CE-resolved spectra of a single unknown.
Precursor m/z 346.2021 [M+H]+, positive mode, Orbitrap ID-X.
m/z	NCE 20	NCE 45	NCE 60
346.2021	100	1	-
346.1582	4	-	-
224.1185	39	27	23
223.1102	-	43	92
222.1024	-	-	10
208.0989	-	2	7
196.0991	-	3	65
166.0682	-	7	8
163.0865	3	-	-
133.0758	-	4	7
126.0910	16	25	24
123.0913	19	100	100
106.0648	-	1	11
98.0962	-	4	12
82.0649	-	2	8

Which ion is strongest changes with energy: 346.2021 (C21H24N5+) at the low end, 123.0913 (C7H11N2+) at the high end.
- Formula: C21H23N5
- Proposed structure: Cc1cccn2cc(-c3ccc(NC(C)c4cc(C)n(C)n4)cc3)nc12
